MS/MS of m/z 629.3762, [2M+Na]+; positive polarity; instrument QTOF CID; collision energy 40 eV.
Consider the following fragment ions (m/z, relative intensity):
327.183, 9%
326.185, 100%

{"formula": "C17H25N3O2", "precursor_ion": "C34H50N6NaO4+"}
